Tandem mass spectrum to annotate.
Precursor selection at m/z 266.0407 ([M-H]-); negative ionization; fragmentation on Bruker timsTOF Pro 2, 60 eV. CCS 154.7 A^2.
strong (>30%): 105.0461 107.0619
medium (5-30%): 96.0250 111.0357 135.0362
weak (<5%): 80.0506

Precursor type [M-H]-; M(neutral) = 266.0407 + 1.0073 = 267.0480 Da.
formula_candidates=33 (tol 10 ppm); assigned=C11H10FN3O2S; error=+0.8 ppm; rdbe=8
Observed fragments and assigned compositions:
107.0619 C6H7N2-, loss of C5H2FNO2S
105.0461 C6H5N2-, loss of C5H4FNO2S
96.0250 C5H3FN-, loss of C6H6N2O2S
80.0506 C5H6N-, loss of C6H3FN2O2S
The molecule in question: 5-fluoro-N-(4-methylpyridin-2-yl)pyridine-3-sulfonamide (C11H10FN3O2S), SMILES Cc1ccnc(NS(=O)(=O)c2cncc(F)c2)c1.
